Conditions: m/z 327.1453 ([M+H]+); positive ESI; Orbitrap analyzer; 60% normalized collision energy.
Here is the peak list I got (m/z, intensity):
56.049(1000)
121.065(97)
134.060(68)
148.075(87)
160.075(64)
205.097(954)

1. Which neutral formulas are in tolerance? C17H18N4O3 (+0.4 ppm), C9H19F5N4O3 (+0.9 ppm), C10H24ClN6O2P (-2.0 ppm), C14H22ClF3N2O (+2.3 ppm), C11H24Cl2N6O (-2.6 ppm); 23 CHNOPSFCl formulas within 5 ppm
2. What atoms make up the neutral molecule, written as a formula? C17H18N4O3
3. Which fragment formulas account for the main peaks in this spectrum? 205.097 C11H13N2O2+; 160.075 C10H10NO+; 148.075 C9H10NO+; 134.060 C8H8NO+; 121.065 C8H9O+; 56.049 C3H6N+
4. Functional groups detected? amide, methoxy, urea, benzene ring, pyridine
5. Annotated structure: c1ccc(OC)c(N2CCN(CC(=O)Nc3cccnc3)C2=O)c1
